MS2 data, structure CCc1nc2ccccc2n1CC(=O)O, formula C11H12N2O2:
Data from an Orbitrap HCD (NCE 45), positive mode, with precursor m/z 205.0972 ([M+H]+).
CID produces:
131.0603; 0.215 (C8H7N2+)
132.0682; 0.047 (C8H8N2+)
145.0760; 0.281 (C9H9N2+)
146.0838; 0.216 (C9H10N2+)
147.0916; 0.057 (C9H11N2+)
159.0915; 1.000 (C10H11N2+)
160.0994; 0.226 (C10H12N2+)
172.0631; 0.204 (C10H8N2O+)
177.0659; 0.087 (C9H9N2O2+)
187.0865; 0.049 (C11H11N2O+)
190.0736; 0.137 (C10H10N2O2+)
205.0970; 0.807 (C11H13N2O2+)
